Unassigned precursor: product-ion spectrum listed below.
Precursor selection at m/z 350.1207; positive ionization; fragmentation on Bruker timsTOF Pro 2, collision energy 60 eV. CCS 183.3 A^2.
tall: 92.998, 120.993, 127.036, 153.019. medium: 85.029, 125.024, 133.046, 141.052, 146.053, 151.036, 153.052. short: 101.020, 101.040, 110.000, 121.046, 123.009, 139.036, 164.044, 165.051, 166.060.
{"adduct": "[M+H]+", "formula": "C18H17F2NO4", "smiles": "COC(=O)c1coc(C(=O)N2CCC(c3ccc(F)c(F)c3)CC2)c1", "name": "methyl 5-[4-(3,4-difluorophenyl)piperidine-1-carbonyl]furan-3-carboxylate"}
